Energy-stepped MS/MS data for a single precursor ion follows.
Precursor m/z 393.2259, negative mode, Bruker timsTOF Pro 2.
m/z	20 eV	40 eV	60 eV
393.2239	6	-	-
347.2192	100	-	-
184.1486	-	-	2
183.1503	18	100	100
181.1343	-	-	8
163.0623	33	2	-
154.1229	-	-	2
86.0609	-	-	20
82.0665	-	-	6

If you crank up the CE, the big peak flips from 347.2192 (C17H27N6O2-) to 183.1503 (C10H19N2O-).
1. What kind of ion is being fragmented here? [M+HCOO]-
2. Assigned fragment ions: 347.2192 C17H27N6O2-, 183.1503 C10H19N2O-, 163.0623 C7H7N4O-, 86.0609 C4H8NO-
3. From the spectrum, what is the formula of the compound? C17H28N6O2
4. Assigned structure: CC(C)C(=O)NCC1CCCN(C(=O)NCCNc2ncccn2)C1
5. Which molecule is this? 3-[(2-methylpropanamido)methyl]-N-{2-[(pyrimidin-2-yl)amino]ethyl}piperidine-1-carboxamide
